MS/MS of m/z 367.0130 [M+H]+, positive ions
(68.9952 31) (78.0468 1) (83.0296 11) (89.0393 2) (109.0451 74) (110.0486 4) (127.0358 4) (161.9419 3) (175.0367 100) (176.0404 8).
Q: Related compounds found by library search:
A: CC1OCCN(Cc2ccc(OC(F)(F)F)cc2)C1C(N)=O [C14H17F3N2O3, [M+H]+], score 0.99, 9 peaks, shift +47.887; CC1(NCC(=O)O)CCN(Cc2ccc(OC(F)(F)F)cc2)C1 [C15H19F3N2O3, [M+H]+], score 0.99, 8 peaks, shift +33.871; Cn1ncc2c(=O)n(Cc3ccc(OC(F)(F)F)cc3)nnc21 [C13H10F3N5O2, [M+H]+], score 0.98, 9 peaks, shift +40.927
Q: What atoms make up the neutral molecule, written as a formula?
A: C13H10ClF3N2O3S
Q: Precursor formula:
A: C13H11ClF3N2O3S+
Q: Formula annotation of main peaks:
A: 175.0367 C8H6F3O+, 127.0358 C7H5F2+, 68.9952 CF3+
Q: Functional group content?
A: amide; benzene ring; trifluoromethyl; aryl chloride
Q: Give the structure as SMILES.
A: CN(Cc1ccc(OC(F)(F)F)cc1)C(=O)c1snc(O)c1Cl
Q: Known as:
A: 4-chloro-3-hydroxy-N-methyl-N-{[4-(trifluoromethoxy)phenyl]methyl}-1,2-thiazole-5-carboxamide
Q: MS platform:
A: Bruker timsTOF Pro 2
Q: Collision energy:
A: 60 eV
Q: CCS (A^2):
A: 177.6
